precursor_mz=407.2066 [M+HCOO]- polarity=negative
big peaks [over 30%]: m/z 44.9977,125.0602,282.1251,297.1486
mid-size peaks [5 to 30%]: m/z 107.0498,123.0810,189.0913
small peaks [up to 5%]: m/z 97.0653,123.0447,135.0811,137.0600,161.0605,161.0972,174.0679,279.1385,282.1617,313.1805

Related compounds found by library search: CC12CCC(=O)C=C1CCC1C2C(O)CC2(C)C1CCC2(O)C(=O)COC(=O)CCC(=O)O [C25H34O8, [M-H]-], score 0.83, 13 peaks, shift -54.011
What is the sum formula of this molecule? C21H30O5
Which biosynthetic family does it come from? Terpenoids; Steroids
Moieties: ketone, alcohol, steroid-type tetracycle
Identify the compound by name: hydrocortisone
Give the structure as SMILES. CC12CCC(=O)C=C1CCC1C2C(O)CC2(C)C1CCC2(O)C(=O)CO
Which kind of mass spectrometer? Orbitrap ID-X
CE: 60% (normalized)
